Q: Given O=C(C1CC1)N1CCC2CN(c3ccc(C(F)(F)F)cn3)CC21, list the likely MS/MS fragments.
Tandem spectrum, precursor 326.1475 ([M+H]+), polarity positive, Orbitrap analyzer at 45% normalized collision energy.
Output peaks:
peak_mz Height assignment
69.033 100 C4H5O+
258.121 84 C12H15F3N3+
96.080 52 C6H10N+
241.095 22 C12H12F3N2+
326.146 11
41.038 6 C3H5+
175.048 4 C7H6F3N2+
256.105 3 C12H13F3N3+
306.143 2 C16H18F2N3O+
